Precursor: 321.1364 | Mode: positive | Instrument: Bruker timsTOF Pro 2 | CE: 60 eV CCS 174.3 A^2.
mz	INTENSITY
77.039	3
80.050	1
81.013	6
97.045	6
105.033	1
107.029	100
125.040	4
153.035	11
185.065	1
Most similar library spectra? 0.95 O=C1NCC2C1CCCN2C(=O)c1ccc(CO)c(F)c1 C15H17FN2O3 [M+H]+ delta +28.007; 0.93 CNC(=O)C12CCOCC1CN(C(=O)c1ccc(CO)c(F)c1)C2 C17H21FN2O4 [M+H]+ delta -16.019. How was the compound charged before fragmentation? [M+H]+. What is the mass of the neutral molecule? 320.1285. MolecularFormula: C15H17FN4O3. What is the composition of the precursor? C15H18FN4O3+. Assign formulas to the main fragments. 153.035 C8H6FO2+, 125.040 C7H6FO+, 107.029 C7H4F+, 97.045 C6H6F+. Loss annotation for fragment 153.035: C7H12N4O. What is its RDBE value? 9. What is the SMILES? Fc1cc(C(=O)N2CC(OC)C(c3c[nH]nn3)C2)ccc1CO.
